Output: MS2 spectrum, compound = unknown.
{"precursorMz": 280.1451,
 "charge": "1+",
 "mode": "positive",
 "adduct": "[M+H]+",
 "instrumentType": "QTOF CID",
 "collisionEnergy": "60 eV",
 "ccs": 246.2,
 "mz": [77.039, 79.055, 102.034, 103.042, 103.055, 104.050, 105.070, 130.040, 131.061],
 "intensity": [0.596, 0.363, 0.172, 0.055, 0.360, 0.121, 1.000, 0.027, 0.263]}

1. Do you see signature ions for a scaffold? 77.039 = phenyl
2. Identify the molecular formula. C17H17N3O
3. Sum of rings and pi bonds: 11
4. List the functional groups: amide, aniline nitrogen, nitrile, benzene ring
5. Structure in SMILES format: Cc1cccc(CNC(=O)CNc2ccc(C#N)cc2)c1
6. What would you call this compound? 2-[(4-cyanophenyl)amino]-N-[(3-methylphenyl)methyl]acetamide
